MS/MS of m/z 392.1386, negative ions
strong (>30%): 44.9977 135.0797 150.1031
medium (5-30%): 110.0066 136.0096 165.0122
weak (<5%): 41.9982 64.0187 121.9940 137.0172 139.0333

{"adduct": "[M+HCOO]-", "formula": "C16H21N5O2S", "precursor_ion": "C17H22N5O4S-", "fragments": "150.1031 C8H12N3-; 135.0797 C7H9N3-; 110.0066 C5H4NS-", "smiles": "Cc1ccc(NC(=O)NCc2nc3c(s2)COCC3)c(N(C)C)n1", "instrument": "Orbitrap ID-X", "collision_energy": "NCE 60"}
